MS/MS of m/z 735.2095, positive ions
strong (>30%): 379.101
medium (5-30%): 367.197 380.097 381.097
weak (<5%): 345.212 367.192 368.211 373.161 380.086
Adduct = [2M+Na]+
Neutral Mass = 356.1107
Formula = C18H17FN4OS
Instrument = Bruker timsTOF Pro 2
Collision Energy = 20 eV
Ccs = 254.5
